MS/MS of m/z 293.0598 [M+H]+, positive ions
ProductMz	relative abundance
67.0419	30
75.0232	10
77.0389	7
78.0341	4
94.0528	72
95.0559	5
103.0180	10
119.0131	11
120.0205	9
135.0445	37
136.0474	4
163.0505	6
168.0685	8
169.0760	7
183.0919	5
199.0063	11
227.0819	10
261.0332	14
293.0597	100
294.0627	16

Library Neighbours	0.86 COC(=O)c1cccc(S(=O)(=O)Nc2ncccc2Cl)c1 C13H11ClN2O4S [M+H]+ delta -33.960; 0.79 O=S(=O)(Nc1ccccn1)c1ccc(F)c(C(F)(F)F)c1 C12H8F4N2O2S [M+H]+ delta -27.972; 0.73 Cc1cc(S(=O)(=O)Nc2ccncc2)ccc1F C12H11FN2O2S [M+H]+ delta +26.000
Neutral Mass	292.0518
Formula	C13H12N2O4S
Fragments	261.0332 C12H9N2O3S+, 135.0445 C8H7O2+, 94.0528 C5H6N2+
Diagnostic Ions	77.0389 = phenyl
Groups	ester, methoxy, sulfonamide, benzene ring, pyridine
Smiles	COC(=O)c1cccc(S(=O)(=O)Nc2ccccn2)c1
Name	methyl 3-[(pyridin-2-yl)sulfamoyl]benzoate
Instrument	Bruker timsTOF Pro 2
Collision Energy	stepped 20/40/60 eV
Ccs	164.7
